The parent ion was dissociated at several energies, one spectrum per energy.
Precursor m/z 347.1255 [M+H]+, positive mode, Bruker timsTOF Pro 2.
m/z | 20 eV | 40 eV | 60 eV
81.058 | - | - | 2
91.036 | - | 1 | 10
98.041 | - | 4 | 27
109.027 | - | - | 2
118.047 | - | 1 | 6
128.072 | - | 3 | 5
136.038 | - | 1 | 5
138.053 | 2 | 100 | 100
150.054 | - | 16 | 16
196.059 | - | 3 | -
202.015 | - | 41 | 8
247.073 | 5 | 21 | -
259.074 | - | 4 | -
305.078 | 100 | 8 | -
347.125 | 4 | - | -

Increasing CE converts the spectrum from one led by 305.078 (C9H16F3N2O4S+) to one led by 138.053 (C5H7F3N+).
1. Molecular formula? C12H21F3N2O4S
2. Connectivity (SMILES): CC(C)OCC(=O)N1CC(C(F)(F)F)C(S(=O)(=O)N(C)C)C1
